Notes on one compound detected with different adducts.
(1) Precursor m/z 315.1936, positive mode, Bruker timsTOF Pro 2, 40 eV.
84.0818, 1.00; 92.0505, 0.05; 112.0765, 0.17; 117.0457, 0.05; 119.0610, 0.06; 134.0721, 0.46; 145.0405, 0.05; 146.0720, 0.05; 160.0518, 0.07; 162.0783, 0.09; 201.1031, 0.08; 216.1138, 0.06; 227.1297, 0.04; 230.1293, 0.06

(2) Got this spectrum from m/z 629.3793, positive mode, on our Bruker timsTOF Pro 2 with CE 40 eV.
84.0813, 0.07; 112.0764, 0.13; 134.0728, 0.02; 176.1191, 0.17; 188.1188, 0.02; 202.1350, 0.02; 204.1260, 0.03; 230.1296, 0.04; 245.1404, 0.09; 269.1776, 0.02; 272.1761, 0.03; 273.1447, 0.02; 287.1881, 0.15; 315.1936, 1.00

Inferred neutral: 314.1863 from 315.1936 as [M+H]+; 314.1860 from 629.3793 as [2M+H]+
Formula	C16H22N6O
Fragments	from the [M+H]+ precursor, 201.1031 C12H13N2O+, 162.0783 C7H8N5+, 112.0765 C6H10NO+, 92.0505 C6H6N+, 84.0818 C5H10N+
Smiles	CC(C)n1nnnc1-c1cccc(NC(=O)C2CCCNC2)c1
